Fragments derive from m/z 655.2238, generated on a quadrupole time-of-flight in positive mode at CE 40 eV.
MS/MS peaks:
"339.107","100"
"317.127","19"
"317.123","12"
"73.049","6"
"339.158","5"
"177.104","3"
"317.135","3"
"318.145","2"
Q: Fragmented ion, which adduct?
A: [2M+Na]+
Q: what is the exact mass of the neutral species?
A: 316.1172
Q: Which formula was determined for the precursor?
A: C30H32N8NaO8+
Q: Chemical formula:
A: C15H16N4O4
Q: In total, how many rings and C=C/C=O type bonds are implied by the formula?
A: 10
Q: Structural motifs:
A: amide; lactam; imide; urea; benzene ring
Q: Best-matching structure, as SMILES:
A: CN1CCc2ccc(NC(=O)CN3CC(=O)NC3=O)cc2C1=O
